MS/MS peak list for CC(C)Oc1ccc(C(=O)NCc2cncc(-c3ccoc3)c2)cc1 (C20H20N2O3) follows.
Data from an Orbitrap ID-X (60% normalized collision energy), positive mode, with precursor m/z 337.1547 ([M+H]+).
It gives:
Strong: 121.028. Medium: 158.060	175.086. Weak: 111.044	130.065	173.071	174.078	277.097	295.108.
